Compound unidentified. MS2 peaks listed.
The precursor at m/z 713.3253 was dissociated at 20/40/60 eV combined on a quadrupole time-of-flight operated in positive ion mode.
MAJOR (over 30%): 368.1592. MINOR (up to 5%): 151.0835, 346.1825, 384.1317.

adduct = [2M+Na]+
neutral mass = 345.1689
precursor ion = C36H46N6NaO8+
fragments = 368.1592 C18H23N3NaO4+
formula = C18H23N3O4
rdbe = 9
groups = amide; urea; benzene ring; piperidine
smiles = NC(=O)C1CCN(C(=O)NCC2(c3ccc4c(c3)OCO4)CC2)CC1
